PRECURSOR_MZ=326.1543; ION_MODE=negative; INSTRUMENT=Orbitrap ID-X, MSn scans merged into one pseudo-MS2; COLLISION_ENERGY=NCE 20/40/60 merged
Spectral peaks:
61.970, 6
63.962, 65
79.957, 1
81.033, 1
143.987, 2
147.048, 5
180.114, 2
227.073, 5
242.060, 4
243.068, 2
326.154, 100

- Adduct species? [M-H]-
- what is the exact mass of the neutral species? 327.1617
- Formula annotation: C15H25N3O3S
- Give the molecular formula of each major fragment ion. 242.060 C9H12N3O3S-; 147.048 C6H11O2S-; 63.962 O2S-; 61.970 NOS-
- RDBE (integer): 5
- Resolved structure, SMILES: O=S(=O)(Nc1cnn(CC2CCOCC2)c1)C1CCCCC1
